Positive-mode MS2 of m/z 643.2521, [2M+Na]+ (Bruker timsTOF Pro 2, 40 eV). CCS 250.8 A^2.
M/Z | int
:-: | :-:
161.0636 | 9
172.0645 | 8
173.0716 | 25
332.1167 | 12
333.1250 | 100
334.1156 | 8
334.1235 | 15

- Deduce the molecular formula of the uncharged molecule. C18H18N2O3
- What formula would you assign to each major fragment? 173.0716 C10H9N2O+, 172.0645 C10H8N2O+
- Resolved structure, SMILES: CCc1ccnc(C(=O)NC2CC(C(=O)O)c3ccccc32)c1
- What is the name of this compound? 3-(4-ethylpyridine-2-amido)-2,3-dihydro-1H-indene-1-carboxylic acid
